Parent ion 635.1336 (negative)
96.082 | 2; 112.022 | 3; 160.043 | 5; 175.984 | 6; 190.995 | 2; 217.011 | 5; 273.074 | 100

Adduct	[2M-H]-
Formula	C12H18N2O4S2
Rdbe	5
Smiles	CCc1ncc(S(=O)(=O)N2CC(C(=O)O)CCC2C)s1
Instrument	Bruker timsTOF Pro 2
Collision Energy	60 eV
Ccs	233.1
